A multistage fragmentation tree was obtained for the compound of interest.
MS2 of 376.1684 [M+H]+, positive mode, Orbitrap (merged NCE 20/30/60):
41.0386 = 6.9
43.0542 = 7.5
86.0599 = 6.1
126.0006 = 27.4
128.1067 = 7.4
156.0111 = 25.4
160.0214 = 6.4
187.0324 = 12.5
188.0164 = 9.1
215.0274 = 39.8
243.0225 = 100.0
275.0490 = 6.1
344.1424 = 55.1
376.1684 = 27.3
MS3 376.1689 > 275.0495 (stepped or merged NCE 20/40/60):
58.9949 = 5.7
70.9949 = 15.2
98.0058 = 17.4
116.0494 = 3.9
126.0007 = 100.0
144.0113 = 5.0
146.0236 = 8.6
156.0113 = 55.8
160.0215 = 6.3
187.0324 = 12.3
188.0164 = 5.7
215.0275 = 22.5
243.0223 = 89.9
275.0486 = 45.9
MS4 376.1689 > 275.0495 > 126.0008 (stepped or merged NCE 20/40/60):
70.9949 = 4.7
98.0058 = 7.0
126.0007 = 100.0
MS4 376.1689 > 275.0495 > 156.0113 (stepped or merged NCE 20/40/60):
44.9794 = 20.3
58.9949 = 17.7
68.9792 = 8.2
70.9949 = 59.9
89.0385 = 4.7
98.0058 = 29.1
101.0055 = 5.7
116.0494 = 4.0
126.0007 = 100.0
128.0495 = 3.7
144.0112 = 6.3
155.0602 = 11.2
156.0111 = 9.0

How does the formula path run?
C19H26N3O3S+ -(C6H15N)-> C13H11N2O3S+ -(C8H7NO2)-> C5H4NOS+
C19H26N3O3S+ -(C6H15N)-> C13H11N2O3S+ -(C7H5NO)-> C6H6NO2S+
Question: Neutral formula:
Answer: C19H25N3O3S
Question: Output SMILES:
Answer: C(CC)N(CCC)C(=O)c1ccc(NC(=O)c2scnc2COC)cc1
